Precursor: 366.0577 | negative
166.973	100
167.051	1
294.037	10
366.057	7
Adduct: [M-H]-
Neutral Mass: 367.0645
Formula: C17H18ClNO4S
Precursor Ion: C17H17ClNO4S-
Fragments: 294.037 C14H13ClNO2S-, 166.973 C8H4ClS-
Smiles: O=C(O)CCN(C(=O)c1sc2ccccc2c1Cl)C1CCOCC1
Name: 3-[1-(3-chloro-1-benzothiophen-2-yl)-N-(oxan-4-yl)formamido]propanoic acid
Instrument: Bruker timsTOF Pro 2
Collision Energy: 20/40/60 eV combined
Ccs: 188.3
